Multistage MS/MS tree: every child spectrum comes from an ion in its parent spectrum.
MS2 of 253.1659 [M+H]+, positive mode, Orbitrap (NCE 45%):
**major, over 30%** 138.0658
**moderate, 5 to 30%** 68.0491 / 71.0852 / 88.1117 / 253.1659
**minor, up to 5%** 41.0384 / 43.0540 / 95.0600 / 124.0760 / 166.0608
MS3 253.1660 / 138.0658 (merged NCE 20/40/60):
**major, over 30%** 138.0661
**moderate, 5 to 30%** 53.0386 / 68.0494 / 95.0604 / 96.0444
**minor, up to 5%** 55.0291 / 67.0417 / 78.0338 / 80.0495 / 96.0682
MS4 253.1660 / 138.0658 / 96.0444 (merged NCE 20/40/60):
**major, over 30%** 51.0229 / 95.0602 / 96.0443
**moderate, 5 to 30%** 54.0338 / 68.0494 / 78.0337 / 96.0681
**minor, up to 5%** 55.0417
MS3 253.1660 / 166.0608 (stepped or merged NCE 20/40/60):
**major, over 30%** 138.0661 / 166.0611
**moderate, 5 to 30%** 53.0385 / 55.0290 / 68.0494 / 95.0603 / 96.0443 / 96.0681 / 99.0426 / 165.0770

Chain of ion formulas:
C12H21N4O2+, minus C6H13NO gives C6H8N3O+, minus CH2N2 gives C5H6NO+
C12H21N4O2+, minus C5H13N gives C7H8N3O2+
formula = C12H20N4O2
smiles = c1(=O)[nH]nc2n1CCC(C(=O)NCCC(C)C)C2
